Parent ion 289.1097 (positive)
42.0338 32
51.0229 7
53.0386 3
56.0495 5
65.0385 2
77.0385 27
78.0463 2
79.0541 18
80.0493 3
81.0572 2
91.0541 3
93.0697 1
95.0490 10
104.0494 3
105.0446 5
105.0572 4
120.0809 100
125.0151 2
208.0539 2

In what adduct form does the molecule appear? [M+H-H2O]+. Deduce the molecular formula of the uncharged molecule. C16H19ClN2O2. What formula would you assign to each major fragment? 120.0809 C8H10N+; 95.0490 C6H7O+; 79.0541 C6H7+; 77.0385 C6H5+; 42.0338 C2H4N+. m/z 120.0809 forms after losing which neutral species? C8H8ClNO. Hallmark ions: 91.0541 = benzyl/tropylium; 77.0385 = phenyl. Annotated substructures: amide; alcohol; benzene ring; aryl chloride. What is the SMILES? Cn1cccc1C(O)CCNC(=O)Cc1ccccc1Cl. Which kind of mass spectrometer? Orbitrap ID-X, MSn scans merged into one pseudo-MS2. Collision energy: merged NCE 15/20/40/60.
